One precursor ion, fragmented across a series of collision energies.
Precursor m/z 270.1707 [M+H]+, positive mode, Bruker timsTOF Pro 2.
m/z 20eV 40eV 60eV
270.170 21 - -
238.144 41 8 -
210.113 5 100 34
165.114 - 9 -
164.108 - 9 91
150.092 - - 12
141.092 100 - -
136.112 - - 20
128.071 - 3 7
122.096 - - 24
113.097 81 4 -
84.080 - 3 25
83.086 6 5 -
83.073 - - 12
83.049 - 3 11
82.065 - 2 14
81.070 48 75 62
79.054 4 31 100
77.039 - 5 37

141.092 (C8H13O2+) is most intense at low collision energy but is overtaken by 79.054 (C6H7+) at high collision energy.
Fragments: 238.144 C13H20NO3+, 210.113 C11H16NO3+, 164.108 C10H14NO+, 150.092 C9H12NO+, 141.092 C8H13O2+, 136.112 C9H14N+, 122.096 C8H12N+, 113.097 C7H13O+
Formula: C14H23NO4
Smiles: COCCC1(C(=O)N2CCC(C)(C(=O)O)C2)CCC1
